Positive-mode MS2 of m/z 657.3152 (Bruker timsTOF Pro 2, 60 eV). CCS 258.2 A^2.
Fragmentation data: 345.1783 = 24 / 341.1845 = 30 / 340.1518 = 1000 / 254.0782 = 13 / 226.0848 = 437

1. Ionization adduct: [2M+Na]+
2. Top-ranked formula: C18H23NO4
3. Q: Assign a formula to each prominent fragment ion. 340.1518 C18H23NNaO4+; 226.0848 C12H13NNaO2+
4. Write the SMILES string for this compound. O=C(O)C1CCN(C(=O)C(OC2CCCC2)c2ccccc2)C1
5. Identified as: 1-[2-(cyclopentyloxy)-2-phenylacetyl]pyrrolidine-3-carboxylic acid
